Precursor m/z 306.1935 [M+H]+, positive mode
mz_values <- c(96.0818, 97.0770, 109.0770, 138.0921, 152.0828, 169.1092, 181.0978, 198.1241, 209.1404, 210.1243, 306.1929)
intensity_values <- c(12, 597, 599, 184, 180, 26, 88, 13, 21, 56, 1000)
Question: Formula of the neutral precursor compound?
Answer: C15H23N5O2
Question: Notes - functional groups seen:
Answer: urea; pyrazole
Question: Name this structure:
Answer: 1-[1-(3,5-dimethyl-1,2-oxazol-4-yl)propyl]-3-[(3,5-dimethyl-1H-pyrazol-4-yl)methyl]urea
Question: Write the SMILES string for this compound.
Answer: CCC(NC(=O)NCc1c(C)n[nH]c1C)c1c(C)noc1C
Question: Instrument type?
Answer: Bruker timsTOF Pro 2
Question: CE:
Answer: 20 eV
Question: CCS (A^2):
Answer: 168.0
